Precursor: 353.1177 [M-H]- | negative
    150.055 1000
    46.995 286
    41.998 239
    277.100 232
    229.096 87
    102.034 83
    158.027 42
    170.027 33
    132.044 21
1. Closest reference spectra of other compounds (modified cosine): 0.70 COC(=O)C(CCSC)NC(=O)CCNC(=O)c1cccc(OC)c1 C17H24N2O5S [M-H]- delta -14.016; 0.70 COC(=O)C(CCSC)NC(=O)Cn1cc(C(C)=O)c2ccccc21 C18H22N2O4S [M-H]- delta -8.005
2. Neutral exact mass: 354.1249
3. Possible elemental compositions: C16H22N2O5S (+0.1 ppm), C15H24ClFO6 (+1.2 ppm), C16H19F5O3 (-1.3 ppm), C19H27ClS2 (+2.0 ppm); 45 CHNOPSFCl formulas within 5 ppm
4. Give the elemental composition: C16H22N2O5S
5. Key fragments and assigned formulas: 46.995 CH3S-; 41.998 CNO-
6. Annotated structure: COC(=O)C(CCSC)NC(=O)CNC(=O)c1ccc(OC)cc1
7. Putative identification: methyl N-((4-methoxyphenyl)carbonyl)glycylmethioninate
8. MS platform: Orbitrap ID-X
9. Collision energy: 30% (normalized)
